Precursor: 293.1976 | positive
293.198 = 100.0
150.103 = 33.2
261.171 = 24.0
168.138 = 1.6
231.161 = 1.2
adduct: [M+H]+
neutral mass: 292.1899
formula: C15H24N4O2
neutral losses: CH4O (methanol) to 261.171
name: 3-methoxy-1'-(1-methyl-1H-pyrazol-4-yl)-[1,3'-bipiperidin]-2'-one
smiles: O=C1C(N2CCCC(OC)C2)CCCN1c1cnn(C)c1
instrument: Orbitrap ID-X
collision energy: NCE 20
